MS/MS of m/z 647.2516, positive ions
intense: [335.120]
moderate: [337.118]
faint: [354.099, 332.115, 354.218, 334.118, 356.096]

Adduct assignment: [2M+Na]+. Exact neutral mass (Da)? 312.1308. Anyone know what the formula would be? C15H21FN2O2S. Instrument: Bruker timsTOF Pro 2. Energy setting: stepped 20/40/60 eV. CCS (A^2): 243.8.
